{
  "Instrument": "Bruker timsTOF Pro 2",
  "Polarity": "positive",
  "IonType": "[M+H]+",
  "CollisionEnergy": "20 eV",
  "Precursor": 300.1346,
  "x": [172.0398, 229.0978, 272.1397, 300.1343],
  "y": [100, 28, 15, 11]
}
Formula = C16H17N3O3
Name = 3-methyl-4-[4-(1,3-oxazol-5-yl)benzoyl]-1,4-diazepan-2-one
Smiles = CC1C(=O)NCCCN1C(=O)c1ccc(-c2cnco2)cc1
